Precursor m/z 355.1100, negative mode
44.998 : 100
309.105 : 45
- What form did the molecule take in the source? [M+HCOO]-
- What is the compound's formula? C18H15FN2O2
- Top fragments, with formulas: 309.105 C18H14FN2O2-
- Which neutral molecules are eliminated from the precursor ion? CH2O2 (formic acid from the adduct) to 309.105
- What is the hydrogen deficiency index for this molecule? 12
- Report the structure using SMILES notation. O=C(Cc1ccc(F)cc1)NCc1ccc(-c2ccoc2)nc1
- Which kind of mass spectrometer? Orbitrap ID-X
- Energy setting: 15% (normalized)
